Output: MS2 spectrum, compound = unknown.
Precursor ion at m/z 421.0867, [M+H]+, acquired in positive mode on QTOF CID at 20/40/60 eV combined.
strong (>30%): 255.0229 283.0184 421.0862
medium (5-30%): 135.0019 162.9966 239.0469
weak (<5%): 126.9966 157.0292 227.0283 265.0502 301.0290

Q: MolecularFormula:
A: C22H16N2O5S
Q: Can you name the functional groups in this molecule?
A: lactam, phenol, benzene ring, thiazole
Q: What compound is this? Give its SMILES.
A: CCOc1cc(C2c3c(oc4ccccc4c3=O)C(=O)N2c2nccs2)ccc1O
